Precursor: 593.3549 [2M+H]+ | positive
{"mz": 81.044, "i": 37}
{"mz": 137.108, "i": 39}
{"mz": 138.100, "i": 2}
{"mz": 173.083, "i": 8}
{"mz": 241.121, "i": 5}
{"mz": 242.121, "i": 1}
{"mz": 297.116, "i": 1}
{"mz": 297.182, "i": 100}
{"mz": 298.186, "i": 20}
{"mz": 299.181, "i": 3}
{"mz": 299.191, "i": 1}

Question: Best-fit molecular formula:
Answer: C16H20N6
Question: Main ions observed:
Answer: 297.182 C16H21N6+; 241.121 C12H13N6+; 173.083 C9H9N4+; 137.108 C8H13N2+; 81.044 C4H5N2+
Question: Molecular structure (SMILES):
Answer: CC(C)(C)n1cc(CNc2nncn2-c2ccccc2)cn1
Question: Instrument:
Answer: Bruker timsTOF Pro 2
Question: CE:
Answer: 20/40/60 eV combined
